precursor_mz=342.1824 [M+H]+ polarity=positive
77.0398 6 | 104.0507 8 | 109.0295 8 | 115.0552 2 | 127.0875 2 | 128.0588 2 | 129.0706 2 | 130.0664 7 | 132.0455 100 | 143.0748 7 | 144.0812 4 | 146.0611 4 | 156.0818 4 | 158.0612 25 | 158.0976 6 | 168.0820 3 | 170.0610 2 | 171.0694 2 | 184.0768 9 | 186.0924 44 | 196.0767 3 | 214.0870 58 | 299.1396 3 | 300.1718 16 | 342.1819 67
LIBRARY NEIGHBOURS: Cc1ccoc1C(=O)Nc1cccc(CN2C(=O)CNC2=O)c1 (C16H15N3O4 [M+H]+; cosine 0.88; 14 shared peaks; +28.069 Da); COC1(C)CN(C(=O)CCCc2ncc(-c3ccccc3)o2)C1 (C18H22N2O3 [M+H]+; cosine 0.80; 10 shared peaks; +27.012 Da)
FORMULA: C19H23N3O3
FRAGMENTS: 300.1718 C17H22N3O2+, 214.0870 C13H12NO2+, 186.0924 C12H12NO+, 184.0768 C12H10NO+, 158.0612 C10H8NO+, 132.0455 C8H6NO+, 109.0295 C6H5O2+, 104.0507 C7H6N+
NEUTRAL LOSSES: C2H2O (ketene) to 300.1718
SMILES: c1(C(=O)Nc2cccc(CN3CCN(C(C)=O)CC3)c2)occc1C
INSTRUMENT: Bruker timsTOF Pro 2
COLLISION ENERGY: 20/40/60 eV combined
CCS: 189.1
